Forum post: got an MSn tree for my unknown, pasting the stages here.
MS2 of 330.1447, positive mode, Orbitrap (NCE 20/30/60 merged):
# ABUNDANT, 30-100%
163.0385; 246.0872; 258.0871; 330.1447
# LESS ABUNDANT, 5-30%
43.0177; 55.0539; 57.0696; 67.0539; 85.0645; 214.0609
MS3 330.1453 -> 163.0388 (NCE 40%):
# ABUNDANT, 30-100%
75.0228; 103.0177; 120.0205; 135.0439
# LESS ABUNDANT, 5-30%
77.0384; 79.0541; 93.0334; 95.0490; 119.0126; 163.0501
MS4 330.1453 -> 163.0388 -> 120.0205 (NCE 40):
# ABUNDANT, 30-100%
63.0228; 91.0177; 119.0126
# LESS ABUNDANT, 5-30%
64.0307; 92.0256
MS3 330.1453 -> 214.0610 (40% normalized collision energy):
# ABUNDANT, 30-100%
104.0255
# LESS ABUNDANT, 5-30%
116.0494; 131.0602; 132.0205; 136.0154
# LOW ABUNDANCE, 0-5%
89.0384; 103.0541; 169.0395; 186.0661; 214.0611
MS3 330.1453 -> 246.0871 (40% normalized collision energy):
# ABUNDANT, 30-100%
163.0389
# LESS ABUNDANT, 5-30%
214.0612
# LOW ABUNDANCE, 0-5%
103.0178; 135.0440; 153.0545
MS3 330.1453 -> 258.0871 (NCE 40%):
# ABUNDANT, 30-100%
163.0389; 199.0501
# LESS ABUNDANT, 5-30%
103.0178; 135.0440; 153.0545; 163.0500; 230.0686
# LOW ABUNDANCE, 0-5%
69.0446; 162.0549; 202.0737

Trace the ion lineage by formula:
C17H20N3O4+ -(C8H13N3O)-> C9H7O3+ -(C2H3O)-> C7H4O2+
C17H20N3O4+ -(C6H12O2)-> C11H8N3O2+
C17H20N3O4+ -(C5H8O)-> C12H12N3O3+
C17H20N3O4+ -(C4H8O)-> C13H12N3O3+
adduct: [M+H]+
formula: C17H19N3O4
smiles: COC(=O)c1ccc(C(=O)Nc2cnn(C3CCOCC3)c2)cc1
